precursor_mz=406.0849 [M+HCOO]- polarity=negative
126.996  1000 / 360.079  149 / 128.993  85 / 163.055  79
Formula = C14H20ClN3O4S
Fragments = 360.079 C14H19ClN3O4S-, 163.055 C5H11N2O2S-, 126.996 C6H4ClO-
Smiles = CS(=O)(=O)N1CCN(C(=O)NCCOc2cccc(Cl)c2)CC1
Instrument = Bruker timsTOF Pro 2
Collision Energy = 20/40/60 eV combined
Ccs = 193.1
